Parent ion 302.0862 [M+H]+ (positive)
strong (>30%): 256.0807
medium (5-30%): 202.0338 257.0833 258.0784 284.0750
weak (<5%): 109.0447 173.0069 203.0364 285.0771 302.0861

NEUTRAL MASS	301.0784
CANDIDATE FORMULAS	C13H14ClF2N3O (-1.4 ppm), C13H16FNO4S (+1.7 ppm), C14H9F2N5O (+4.7 ppm), C11H16ClN5OS (+8.4 ppm); 43 CHNOPSFCl formulas within 10 ppm
FORMULA	C13H16FNO4S
NEUTRAL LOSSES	H2O (water) to 284.0750, CH2O2 (formic acid (or H2O + CO)) to 256.0807
NAME	(3R)-1-(3-fluoro-5-methylbenzenesulfonyl)piperidine-3-carboxylic acid
SMILES	Cc1cc(F)cc(S(=O)(=O)N2CCCC(C(=O)O)C2)c1
INSTRUMENT	Bruker timsTOF Pro 2
COLLISION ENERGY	20 eV
CCS	160.7
